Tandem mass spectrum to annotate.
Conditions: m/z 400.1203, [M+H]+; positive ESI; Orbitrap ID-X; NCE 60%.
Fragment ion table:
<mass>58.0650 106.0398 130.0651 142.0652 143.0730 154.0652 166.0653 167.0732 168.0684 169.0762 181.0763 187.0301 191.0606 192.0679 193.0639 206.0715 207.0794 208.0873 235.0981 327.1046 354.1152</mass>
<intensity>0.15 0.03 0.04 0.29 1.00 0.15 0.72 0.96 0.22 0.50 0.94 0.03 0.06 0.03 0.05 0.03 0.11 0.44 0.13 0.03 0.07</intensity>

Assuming [M+H]+, subtracting the adduct gives 400.1203 - 1.0073 = 399.1130 Da for the neutral.
Of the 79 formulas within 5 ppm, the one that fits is C22H14FN5O2 (-0.3 ppm, RDBE 18).
With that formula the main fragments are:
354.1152 C21H13FN5+, loss of formic acid (or H2O + CO) (CH2O2)
142.0652 C10H8N+, loss of C12H7FN4O2
130.0651 C9H8N+, loss of C13H7FN4O2
Structural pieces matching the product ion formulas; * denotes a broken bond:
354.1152 *c1ccc(-c2cnc3ncc(Cc4ccc5ncccc5c4)n3n2)cc1F
142.0652 *Cc1ccc2ncccc2c1
130.0651 *c1ccc2ncccc2c1
All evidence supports C22H14FN5O2 with the connectivity O=C(O)c1ccc(-c2cnc3ncc(Cc4ccc5ncccc5c4)n3n2)cc1F.
